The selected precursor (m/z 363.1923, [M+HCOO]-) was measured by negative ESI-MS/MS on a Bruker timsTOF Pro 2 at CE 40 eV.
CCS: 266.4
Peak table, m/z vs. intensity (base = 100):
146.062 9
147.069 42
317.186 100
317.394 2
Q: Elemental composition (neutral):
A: C18H26N2O3
Q: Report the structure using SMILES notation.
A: CCC1CN(Cc2ccc(NC(C)=O)cc2)CC2(CCOC2)O1
